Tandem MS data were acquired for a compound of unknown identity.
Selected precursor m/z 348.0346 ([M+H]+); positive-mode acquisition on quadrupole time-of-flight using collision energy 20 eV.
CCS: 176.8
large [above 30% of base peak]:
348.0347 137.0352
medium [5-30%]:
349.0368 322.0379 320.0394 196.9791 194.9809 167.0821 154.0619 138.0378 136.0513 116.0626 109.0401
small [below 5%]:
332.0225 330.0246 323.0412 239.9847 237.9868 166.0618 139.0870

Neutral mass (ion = [M+H]+): 348.0346 - 1.0073 = 347.0273 Da.
Allowing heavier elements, C15H14BrN3O2 fits at +1.1 ppm (RDBE 10).
Fragment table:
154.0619 C6H8N3O2+, loss of C9H7Br
137.0352 C6H5N2O2+, loss of C9H10BrN
136.0513 C6H6N3O+, loss of C9H9BrO
116.0626 C9H8+, loss of C6H7BrN3O2
109.0401 C5H5N2O+, loss of C10H10BrNO
Output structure N(C(=O)c1ccc(OC)nn1)C1(c2cccc(Br)c2)CC1, formula C15H14BrN3O2.
